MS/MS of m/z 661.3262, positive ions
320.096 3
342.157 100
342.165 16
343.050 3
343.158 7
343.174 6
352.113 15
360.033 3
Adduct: [2M+Na]+
Elemental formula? C17H22FN3O2
Which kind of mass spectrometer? Bruker timsTOF Pro 2
Collision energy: 40 eV
Collision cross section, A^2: 247.9
